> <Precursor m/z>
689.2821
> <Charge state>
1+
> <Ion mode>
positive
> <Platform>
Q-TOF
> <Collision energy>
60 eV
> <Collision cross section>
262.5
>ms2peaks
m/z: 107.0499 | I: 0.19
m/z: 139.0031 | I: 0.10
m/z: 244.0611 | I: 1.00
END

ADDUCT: [2M+H]+
FORMULA: C18H20N2O5
PRECURSOR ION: C36H41N4O10+
SMILES: CC(=O)N(Cc1ccc(NC(=O)c2cc(C(=O)O)co2)cc1)C(C)C
NAME: 5-[(4-{[N-(propan-2-yl)acetamido]methyl}phenyl)carbamoyl]furan-3-carboxylic acid
